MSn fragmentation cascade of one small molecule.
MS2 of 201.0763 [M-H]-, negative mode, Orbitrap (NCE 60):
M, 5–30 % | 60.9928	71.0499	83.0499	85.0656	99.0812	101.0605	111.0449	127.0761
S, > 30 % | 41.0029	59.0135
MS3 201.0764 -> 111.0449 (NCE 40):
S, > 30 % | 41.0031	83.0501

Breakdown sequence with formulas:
C9H13O5- -(C3H6O3)-> C6H7O2-
FORMULA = C9H14O5
SMILES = CCC(C)(O)C1(C(=O)O)COC(=O)C1
